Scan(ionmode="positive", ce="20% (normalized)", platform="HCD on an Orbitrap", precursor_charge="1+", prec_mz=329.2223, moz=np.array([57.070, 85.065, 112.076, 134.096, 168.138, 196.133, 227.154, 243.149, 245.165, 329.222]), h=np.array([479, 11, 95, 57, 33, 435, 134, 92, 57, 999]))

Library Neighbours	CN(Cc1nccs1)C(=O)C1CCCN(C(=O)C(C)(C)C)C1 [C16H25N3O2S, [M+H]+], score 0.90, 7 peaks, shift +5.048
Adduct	[M+H]+
Formula	C20H28N2O2
Smiles	CC1Cc2ccccc2N1C(=O)C1CCN(C(=O)C(C)(C)C)CC1
